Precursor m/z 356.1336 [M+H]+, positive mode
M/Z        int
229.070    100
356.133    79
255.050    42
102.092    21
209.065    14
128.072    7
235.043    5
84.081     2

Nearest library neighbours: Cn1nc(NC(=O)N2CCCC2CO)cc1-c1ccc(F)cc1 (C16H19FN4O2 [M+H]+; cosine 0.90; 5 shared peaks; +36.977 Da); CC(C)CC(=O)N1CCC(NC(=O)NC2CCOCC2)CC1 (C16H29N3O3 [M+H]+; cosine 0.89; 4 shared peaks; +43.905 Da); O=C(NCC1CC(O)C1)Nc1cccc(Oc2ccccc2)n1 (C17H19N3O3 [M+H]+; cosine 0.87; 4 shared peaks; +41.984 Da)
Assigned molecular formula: C15H16F3N5O2
Any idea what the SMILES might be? O=C(Nc1ccn(-c2ncccc2C(F)(F)F)n1)N1CCCC1CO
MS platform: Bruker timsTOF Pro 2
Collision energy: 20 eV
CCS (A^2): 175.5
